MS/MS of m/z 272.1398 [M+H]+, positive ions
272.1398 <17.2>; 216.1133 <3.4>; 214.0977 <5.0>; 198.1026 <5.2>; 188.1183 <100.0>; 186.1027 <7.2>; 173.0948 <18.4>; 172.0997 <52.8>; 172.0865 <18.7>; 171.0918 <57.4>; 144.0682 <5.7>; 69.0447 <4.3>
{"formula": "C15H17N3O2", "precursor_ion": "C15H18N3O2+", "fragments": "188.1183 C11H14N3+; 173.0948 C10H11N3+; 172.0997 C11H12N2+; 172.0865 C10H10N3+; 171.0918 C11H11N2+", "groups": "amide; alcohol; benzene ring; imidazole", "smiles": "CC(NC(=O)C1(O)CC1)c1ccc(-n2ccnc2)cc1", "instrument": "Orbitrap ID-X", "collision_energy": "45% (normalized)"}
